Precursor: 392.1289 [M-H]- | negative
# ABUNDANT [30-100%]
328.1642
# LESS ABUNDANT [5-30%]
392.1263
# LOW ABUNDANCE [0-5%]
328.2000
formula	C18H23N3O5S
groups	amide, sulfone, methoxy, benzene ring, pyrazole
smiles	O(C)c1c(OC)cccc1C(=O)Nc1c2c(nn1C(C)(C)C)CS(=O)(=O)C2
instrument	Orbitrap ID-X
collision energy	NCE 15
